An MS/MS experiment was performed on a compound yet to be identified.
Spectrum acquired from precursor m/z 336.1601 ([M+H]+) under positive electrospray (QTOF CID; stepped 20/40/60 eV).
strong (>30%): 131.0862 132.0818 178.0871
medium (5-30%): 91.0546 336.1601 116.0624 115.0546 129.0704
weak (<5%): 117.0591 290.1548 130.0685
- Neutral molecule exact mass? 335.1521
- Parent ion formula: C21H22NO3+
- MS2 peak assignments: 178.0871 C10H12NO2+; 132.0818 C9H10N+; 131.0862 C10H11+
- Calculated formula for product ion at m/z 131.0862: C10H11+
- Anyone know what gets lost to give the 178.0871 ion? C11H10O
- Peaks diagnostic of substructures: 91.0546 = benzyl/tropylium
- Formula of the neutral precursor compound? C21H21NO3
- Ring/double-bond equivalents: 12
- Which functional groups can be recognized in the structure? carboxylic acid; amide; benzene ring
- Best-matching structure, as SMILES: O=C(O)C1CCN(C(=O)Cc2ccc3c(c2)CCC3)c2ccccc21
